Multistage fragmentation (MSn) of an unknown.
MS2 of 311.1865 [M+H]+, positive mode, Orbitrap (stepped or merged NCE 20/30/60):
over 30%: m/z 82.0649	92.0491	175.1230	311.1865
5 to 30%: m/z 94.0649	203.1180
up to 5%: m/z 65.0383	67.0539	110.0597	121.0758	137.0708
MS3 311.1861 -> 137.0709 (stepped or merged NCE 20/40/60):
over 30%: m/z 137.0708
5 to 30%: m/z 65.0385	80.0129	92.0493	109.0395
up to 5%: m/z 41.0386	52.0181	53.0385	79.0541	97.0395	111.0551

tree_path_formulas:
C18H23N4O+ -(C11H14N2)-> C7H9N2O+
Give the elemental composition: C18H22N4O. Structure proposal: n1cccc(CN2CCC(n3nc(C4CC4)ccc3=O)CC2)c1.
